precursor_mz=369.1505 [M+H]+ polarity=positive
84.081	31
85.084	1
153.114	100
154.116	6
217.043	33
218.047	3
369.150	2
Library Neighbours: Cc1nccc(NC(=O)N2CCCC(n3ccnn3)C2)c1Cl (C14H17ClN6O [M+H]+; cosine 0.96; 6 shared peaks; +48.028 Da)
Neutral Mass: 368.1419
Candidate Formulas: C13H23F2N4O4P (+2.0 ppm), C18H20N6OS (+3.5 ppm), C16H30FO2PS2 (+6.3 ppm); 94 CHNOPSFCl formulas within 10 ppm
Formula: C18H20N6OS
Fragments: 217.043 C11H9N2OS+, 153.114 C7H13N4+, 84.081 C5H10N+
Diagnostic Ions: 84.081 = tetrahydropyridinium (piperidine type)
Smiles: Cc1ccccc1-c1cnc(NC(=O)N2CCCC(n3ccnn3)C2)s1
Instrument: Bruker timsTOF Pro 2
Collision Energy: 20 eV
Ccs: 188.5
